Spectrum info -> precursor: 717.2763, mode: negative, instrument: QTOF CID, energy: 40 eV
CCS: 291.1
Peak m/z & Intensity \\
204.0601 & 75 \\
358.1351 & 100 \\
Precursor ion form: [2M-H]-. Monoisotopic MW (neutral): 359.1416. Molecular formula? C17H21N5O2S. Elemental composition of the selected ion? C34H41N10O4S2-. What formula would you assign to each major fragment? 204.0601 C10H10N3S-. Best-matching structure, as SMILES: Cc1cc(C)cc(-c2nnc(NC(=O)NC3CCC(=O)N(C)C3)s2)c1.
